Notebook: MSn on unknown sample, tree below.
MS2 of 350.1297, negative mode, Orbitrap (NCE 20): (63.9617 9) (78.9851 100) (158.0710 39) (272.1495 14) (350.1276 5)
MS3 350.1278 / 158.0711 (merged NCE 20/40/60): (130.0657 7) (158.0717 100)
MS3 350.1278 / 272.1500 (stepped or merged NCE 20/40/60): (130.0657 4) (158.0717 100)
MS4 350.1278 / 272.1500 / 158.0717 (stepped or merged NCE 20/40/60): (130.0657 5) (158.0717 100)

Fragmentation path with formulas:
C15H20N5O3S-, minus CH2O2S gives C14H18N5O-, minus C5H10N2O gives C9H8N3-
- Adduct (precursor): [M-H]-
- What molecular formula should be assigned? C15H21N5O3S
- Putative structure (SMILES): C(C(=O)NCCn1nc(-c2ccncc2)cc1C)N(C)S(C)(=O)=O
